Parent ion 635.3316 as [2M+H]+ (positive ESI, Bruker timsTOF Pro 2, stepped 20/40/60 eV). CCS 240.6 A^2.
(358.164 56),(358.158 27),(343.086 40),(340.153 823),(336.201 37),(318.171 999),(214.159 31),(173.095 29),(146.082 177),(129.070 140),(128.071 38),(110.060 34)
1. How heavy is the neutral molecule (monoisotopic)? 317.1627
2. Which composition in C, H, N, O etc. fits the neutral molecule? C18H23NO4
3. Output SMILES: O=C(O)CC1CN(C(=O)CC2CCc3ccccc3C2)CCO1
